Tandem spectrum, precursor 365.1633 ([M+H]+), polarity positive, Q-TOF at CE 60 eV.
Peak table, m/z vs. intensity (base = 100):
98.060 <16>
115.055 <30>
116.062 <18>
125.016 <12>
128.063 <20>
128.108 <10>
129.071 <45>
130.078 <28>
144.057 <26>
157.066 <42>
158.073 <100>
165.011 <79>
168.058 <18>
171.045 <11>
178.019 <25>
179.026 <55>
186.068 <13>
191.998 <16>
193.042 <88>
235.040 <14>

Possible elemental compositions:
C10H27ClFN6O3P (+1.5 ppm), C19H25ClN2O3 (+1.8 ppm), C9H23ClF2N8O3 (+2.9 ppm), C14H25FN4O4S (-5.6 ppm); 80 CHNOPSFCl formulas within 10 ppm
Which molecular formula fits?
C19H25ClN2O3
Annotation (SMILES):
CC1COCCN1CCNC(=O)C1CC12CCOc1ccc(Cl)cc12
